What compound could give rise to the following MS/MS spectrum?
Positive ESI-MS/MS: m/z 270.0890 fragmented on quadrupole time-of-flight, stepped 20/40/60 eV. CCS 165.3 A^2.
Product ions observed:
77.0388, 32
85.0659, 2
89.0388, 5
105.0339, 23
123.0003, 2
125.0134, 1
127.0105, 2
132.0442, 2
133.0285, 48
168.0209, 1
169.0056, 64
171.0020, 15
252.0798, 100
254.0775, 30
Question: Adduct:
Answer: [M+H]+
Question: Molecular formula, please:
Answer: C13H16ClNO3
Question: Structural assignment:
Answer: CC(C)(C)C(=O)NCc1ccc(Cl)c(C(=O)O)c1
